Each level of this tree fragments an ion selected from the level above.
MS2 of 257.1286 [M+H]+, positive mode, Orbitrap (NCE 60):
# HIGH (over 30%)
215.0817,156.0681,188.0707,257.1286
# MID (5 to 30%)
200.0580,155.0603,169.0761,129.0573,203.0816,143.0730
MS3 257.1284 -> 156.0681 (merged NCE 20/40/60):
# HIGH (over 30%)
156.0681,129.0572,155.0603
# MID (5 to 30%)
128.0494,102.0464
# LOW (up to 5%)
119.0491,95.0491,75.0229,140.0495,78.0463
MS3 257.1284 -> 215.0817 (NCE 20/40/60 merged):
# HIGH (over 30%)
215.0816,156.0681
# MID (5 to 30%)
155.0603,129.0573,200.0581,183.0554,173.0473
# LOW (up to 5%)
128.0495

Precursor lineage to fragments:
C15H17N2O2+ -(C5H9O2)-> C10H8N2+
C15H17N2O2+ -(C3H6)-> C12H11N2O2+
Q: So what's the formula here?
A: C15H16N2O2
Q: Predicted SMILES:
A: COC(=O)c1ccc2nccc(N3CCCC3)c2c1
